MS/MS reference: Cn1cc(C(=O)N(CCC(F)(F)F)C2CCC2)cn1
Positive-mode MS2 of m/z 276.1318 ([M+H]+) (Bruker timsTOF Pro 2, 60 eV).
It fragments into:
{"data": [[77.0199, 3], [81.0448, 5], [82.0286, 14], [95.0598, 3], [108.0559, 7], [109.0398, 100]]}
Ion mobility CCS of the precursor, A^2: 154.9
